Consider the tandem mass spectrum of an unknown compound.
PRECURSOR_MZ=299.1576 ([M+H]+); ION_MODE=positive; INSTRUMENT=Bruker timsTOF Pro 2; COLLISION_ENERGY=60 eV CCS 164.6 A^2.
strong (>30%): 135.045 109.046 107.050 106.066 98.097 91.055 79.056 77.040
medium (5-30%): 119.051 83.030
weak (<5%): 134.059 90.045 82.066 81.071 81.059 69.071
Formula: C15H20F2N2O2
Rdbe: 6
Smiles: CC1(NC(=O)Cc2ccccc2OC(F)F)CCNCC1
